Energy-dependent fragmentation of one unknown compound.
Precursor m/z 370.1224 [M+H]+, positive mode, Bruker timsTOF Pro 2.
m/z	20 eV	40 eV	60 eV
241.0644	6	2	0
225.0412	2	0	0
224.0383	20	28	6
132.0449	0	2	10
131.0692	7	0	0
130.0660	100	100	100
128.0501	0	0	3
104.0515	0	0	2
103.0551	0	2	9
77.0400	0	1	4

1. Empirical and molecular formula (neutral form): C19H19N3O3S
2. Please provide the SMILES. O=C(NCc1cc2ccccc2[nH]1)c1ccc(N2CCCS2(=O)=O)cc1
